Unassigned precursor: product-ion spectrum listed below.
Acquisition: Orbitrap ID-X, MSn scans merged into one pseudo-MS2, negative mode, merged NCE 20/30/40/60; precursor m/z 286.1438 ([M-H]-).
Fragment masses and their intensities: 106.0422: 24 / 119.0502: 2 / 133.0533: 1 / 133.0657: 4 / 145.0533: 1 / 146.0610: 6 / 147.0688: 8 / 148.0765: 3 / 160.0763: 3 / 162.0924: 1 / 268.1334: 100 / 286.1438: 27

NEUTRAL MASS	287.1521
PRECURSOR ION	C17H20NO3-
FRAGMENTS	268.1334 C17H18NO2-; 147.0688 C9H9NO-; 146.0610 C9H8NO-; 133.0657 C9H9O-; 106.0422 C7H6O-
NEUTRAL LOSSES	H2O (water) to 268.1334
FORMULA	C17H21NO3
RDBE	8
CLASS	Benzenoids > Benzene and substituted derivatives > Phenethylamines
GROUPS	phenol; alcohol; secondary amine; benzene ring
SMILES	CC(NCCc1ccc(O)cc1)C(O)c1ccc(O)cc1
NAME	ritodrine
